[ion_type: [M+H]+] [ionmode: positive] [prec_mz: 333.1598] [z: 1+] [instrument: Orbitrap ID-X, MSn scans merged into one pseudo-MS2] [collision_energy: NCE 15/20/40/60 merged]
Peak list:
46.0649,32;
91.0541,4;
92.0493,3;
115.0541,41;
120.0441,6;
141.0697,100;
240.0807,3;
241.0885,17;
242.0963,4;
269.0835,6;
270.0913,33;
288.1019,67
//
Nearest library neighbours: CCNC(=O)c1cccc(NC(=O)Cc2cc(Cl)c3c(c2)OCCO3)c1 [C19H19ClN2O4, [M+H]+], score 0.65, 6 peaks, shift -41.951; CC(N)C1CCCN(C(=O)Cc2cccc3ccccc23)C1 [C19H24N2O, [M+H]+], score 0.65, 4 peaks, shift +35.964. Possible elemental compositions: C21H20N2O2 (+0.1 ppm), C12H22FN6O2P (-0.2 ppm), C13H22ClFN6O (-0.7 ppm), C16H23F3N2S (-2.7 ppm); 25 CHNOPSFCl formulas within 5 ppm. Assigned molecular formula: C21H20N2O2. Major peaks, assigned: 288.1019 C19H14NO2+, 270.0913 C19H12NO+, 141.0697 C11H9+. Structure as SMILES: c1(NC(=O)Cc2cccc3ccccc23)ccccc1C(=O)N(C)C.
